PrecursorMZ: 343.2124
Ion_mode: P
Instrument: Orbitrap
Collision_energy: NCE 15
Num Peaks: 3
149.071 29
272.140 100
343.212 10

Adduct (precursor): [M+H]+. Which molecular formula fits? C19H26N4O2. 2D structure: Cc1ccc(C(CNC(=O)c2cnn(C)c2C2CC2)N2CCCC2)o1.
